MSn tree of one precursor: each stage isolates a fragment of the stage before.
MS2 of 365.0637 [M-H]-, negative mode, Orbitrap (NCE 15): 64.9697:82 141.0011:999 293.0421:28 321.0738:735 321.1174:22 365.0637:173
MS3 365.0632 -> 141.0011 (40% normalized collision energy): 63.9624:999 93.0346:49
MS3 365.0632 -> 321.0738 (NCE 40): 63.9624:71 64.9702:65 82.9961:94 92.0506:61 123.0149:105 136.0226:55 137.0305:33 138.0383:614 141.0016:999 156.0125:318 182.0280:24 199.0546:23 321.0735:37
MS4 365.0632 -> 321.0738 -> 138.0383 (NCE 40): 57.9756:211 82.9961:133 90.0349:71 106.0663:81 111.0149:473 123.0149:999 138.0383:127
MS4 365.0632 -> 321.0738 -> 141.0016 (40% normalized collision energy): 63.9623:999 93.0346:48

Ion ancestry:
C16H17N2O4S2- -(C10H12N2O2S)-> C6H5O2S-
C16H17N2O4S2- -(CO2)-> C15H17N2O2S2- -(C8H9NO2S)-> C7H8NS-
C16H17N2O4S2- -(CO2)-> C15H17N2O2S2- -(C9H12N2S)-> C6H5O2S-
Write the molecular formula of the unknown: C16H18N2O4S2. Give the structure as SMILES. O=C(O)C(c1ccsc1)N1CCN(S(=O)(=O)c2ccccc2)CC1.
